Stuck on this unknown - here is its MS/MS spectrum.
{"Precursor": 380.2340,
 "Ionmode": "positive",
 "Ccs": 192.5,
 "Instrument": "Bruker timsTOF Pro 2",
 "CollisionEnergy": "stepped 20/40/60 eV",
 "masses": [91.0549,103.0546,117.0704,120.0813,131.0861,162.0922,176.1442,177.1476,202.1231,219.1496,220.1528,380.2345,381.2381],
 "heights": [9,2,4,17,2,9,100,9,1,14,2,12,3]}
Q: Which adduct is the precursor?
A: [M+H]+
Q: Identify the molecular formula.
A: C23H29N3O2
Q: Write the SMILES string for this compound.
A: CC(=O)Nc1cccc(C(C)NC(=O)N2CCC(Cc3ccccc3)CC2)c1
